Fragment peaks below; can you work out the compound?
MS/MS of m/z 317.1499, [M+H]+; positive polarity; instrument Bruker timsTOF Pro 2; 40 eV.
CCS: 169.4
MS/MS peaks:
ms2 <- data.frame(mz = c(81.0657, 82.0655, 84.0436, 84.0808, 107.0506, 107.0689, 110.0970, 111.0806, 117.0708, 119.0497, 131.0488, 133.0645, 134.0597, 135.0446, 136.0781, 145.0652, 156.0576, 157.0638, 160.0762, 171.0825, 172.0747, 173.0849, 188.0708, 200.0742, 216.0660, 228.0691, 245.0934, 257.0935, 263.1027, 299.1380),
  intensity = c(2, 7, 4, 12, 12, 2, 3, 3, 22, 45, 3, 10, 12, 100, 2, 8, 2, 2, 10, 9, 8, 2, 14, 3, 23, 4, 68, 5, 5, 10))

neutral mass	316.1423
precursor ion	C17H21N2O4+
fragments	245.0934 C13H13N2O3+, 216.0660 C12H10NO3+, 188.0708 C11H10NO2+, 135.0446 C8H7O2+, 119.0497 C8H7O+
formula	C17H20N2O4
rdbe	9
groups	carboxylic acid, amide, lactam, benzene ring
smiles	O=C(O)c1cccc(CNC(=O)C2CC(=O)N(CC3CC3)C2)c1
name	3-({[1-(cyclopropylmethyl)-5-oxopyrrolidin-3-yl]formamido}methyl)benzoic acid
